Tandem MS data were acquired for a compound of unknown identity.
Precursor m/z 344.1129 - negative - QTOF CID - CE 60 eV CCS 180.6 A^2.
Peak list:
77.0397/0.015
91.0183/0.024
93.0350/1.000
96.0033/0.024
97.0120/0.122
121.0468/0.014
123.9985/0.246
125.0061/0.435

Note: [M-H]- assumed; M = 344.1129 + 1.0073 = 345.1202 Da.
Mass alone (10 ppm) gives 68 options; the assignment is C19H20FNO2S, error +0.9 ppm, RDBE 10.
Consistent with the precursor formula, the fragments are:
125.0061 C6H5OS-, loss of C13H14FNO
123.9985 C6H4OS-, loss of C13H15FNO
97.0120 C5H5S-, loss of C14H14FNO2
93.0350 C6H5O-, loss of C13H14FNOS
Cleaved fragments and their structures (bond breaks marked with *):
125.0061 *S(=O)c1ccccc1
123.9985 *S(=O)c1ccccc1
Structure: c1(C2(C(=O)NCCS(=O)c3ccccc3)CCC2)cccc(F)c1 (C19H20FNO2S).
